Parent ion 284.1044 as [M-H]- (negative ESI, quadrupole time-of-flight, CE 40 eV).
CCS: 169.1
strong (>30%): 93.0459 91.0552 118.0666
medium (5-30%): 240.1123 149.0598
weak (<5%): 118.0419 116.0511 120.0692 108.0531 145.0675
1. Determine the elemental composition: C15H15N3O3
2. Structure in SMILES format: Cc1nccc(C(=O)NC(Cc2ccccc2)C(=O)O)n1
